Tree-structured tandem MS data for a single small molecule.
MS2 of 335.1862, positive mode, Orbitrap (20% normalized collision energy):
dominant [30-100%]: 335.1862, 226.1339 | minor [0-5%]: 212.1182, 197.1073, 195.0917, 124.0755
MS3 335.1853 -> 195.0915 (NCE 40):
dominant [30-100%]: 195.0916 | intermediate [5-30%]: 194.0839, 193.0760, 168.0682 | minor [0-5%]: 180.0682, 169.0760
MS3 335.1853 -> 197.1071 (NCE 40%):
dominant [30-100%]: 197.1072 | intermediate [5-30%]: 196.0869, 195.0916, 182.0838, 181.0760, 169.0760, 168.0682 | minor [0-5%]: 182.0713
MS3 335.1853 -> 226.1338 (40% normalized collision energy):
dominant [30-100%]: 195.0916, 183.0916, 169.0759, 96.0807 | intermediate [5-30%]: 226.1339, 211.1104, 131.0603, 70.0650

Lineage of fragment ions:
C20H23N4O+ -(C7H12N2O)-> C13H11N2+
C20H23N4O+ -(C7H10N2O)-> C13H13N2+
C20H23N4O+ -(C6H7NO)-> C14H16N3+
What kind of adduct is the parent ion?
[M+H]+
Elemental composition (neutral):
C20H22N4O
Report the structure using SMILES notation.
c1cnc2nc(C3CCN(Cc4cc(C5CC5)on4)CC3)ccc2c1
